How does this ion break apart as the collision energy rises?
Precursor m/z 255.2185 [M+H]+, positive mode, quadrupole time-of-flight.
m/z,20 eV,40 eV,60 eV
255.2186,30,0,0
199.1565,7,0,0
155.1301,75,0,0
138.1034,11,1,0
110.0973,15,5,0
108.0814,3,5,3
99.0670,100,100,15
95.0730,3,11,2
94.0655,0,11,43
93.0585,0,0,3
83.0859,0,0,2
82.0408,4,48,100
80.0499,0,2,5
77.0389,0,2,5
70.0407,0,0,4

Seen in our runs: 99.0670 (C3H7N4+) tops the low-energy scan, 82.0408 (C3H4N3+) tops the high-energy scan.
fragments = 155.1301 C7H15N4+, 138.1034 C7H12N3+, 110.0973 C7H12N+, 99.0670 C3H7N4+, 95.0730 C6H9N+, 94.0655 C6H8N+, 82.0408 C3H4N3+
formula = C13H26N4O
name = 2-{[(1-tert-butyl-1H-1,2,3-triazol-4-yl)methyl]amino}-2-ethylbutan-1-ol
smiles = CCC(CC)(CO)NCc1cn(C(C)(C)C)nn1
